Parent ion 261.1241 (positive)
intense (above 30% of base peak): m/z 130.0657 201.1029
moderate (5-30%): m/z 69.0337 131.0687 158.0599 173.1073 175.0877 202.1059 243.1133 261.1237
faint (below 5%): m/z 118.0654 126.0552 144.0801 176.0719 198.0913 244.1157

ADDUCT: [M+H]+
NEUTRAL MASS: 260.1161
FORMULA: C14H16N2O3
FRAGMENTS: 243.1133 C14H15N2O2+; 201.1029 C12H13N2O+; 130.0657 C9H8N+
NEUTRAL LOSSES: H2O (water) to 243.1133, C2H4O2 (acetic acid) to 201.1029
SMILES: CC(CC(=O)O)NC(=O)Cn1ccc2ccccc21
INSTRUMENT: Bruker timsTOF Pro 2
COLLISION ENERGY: 20 eV
CCS: 160.2
